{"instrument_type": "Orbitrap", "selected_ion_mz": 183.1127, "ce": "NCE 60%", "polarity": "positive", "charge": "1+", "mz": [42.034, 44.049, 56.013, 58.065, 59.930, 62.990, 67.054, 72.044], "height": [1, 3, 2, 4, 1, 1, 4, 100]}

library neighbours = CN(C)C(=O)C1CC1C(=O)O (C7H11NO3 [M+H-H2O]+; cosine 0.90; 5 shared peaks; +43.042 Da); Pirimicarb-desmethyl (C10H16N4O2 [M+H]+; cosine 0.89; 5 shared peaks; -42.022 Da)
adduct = [M+H-H2O]+
neutral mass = 200.1161
candidate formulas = C9H16N2O3 (-0.5 ppm)
formula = C9H16N2O3
fragments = 72.044 C3H6NO+; 67.054 C5H7+; 58.065 C3H8N+
groups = carboxylic acid; urea; piperidine
smiles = C(=O)(N(C)C)N1CCCC(C(=O)O)C1
